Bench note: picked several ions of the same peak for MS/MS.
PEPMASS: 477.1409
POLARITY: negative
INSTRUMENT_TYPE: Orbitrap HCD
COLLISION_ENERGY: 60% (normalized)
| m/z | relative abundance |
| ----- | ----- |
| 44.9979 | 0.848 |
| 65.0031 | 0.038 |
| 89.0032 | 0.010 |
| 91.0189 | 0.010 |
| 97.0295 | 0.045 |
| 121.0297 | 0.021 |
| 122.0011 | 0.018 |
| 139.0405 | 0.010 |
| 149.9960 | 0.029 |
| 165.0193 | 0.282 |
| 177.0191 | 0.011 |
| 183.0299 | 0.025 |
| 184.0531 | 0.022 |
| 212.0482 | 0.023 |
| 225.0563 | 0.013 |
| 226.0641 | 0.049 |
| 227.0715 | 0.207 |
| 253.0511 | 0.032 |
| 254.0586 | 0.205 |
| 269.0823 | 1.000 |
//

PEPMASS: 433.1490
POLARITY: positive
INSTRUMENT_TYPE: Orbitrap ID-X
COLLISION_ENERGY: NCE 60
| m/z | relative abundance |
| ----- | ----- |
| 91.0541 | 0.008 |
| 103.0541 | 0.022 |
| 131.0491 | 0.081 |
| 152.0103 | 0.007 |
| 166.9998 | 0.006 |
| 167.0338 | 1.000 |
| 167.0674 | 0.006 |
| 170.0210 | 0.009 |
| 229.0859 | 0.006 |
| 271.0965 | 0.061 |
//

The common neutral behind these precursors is 432.1427 from 477.1409 as [M+HCOO]-; 432.1417 from 433.1490 as [M+H]+.
Formula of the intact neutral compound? C22H24O9. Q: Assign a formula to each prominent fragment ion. from the [M+HCOO]- precursor, 269.0823 C16H13O4-, 254.0586 C15H10O4-, 227.0715 C14H11O3-, 165.0193 C8H5O4-, 44.9979 CHO2-. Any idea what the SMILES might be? c12c(OC)cc(OC3OC(CO)C(O)C(O)C3O)cc1OC(c1ccccc1)CC2=O. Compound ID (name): 5-MethoxyPinocembroside.
